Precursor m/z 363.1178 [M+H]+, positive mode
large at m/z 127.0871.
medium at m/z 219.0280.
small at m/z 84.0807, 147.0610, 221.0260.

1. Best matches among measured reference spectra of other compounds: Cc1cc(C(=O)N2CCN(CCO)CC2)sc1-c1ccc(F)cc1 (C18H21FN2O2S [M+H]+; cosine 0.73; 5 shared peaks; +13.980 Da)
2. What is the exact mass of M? 362.1100
3. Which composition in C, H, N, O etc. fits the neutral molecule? C18H19FN2O3S
4. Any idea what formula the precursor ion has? C18H20FN2O3S+
5. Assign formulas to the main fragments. 219.0280 C12H8FOS+, 127.0871 C6H11N2O+, 84.0807 C5H10N+
6. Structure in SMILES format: Cc1cc(C(=O)NCCCN2CCOC2=O)sc1-c1ccc(F)cc1
7. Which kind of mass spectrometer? Bruker timsTOF Pro 2
8. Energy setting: 40 eV
9. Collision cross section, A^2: 190.4
